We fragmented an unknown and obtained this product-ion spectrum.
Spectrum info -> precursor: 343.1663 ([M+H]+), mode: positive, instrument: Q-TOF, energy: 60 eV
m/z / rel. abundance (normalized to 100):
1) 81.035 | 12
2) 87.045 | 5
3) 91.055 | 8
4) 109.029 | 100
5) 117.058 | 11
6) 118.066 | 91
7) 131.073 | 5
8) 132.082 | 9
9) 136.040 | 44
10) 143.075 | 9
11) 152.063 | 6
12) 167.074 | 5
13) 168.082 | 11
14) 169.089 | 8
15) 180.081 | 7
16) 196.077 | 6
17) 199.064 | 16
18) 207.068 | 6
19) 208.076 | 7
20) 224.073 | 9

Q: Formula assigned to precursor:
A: C19H23N2O4+
Q: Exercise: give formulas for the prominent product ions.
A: 224.073 C14H10NO2+; 199.064 C12H9NO2+; 168.082 C12H10N+; 136.040 C7H6NO2+; 118.066 C8H8N+; 117.058 C8H7N+; 109.029 C6H5O2+; 81.035 C5H5O+
Q: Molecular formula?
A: C19H22N2O4
Q: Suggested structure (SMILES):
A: C(CNC(=O)c1ccoc1CN1c2ccccc2CC1C)C(=O)OC
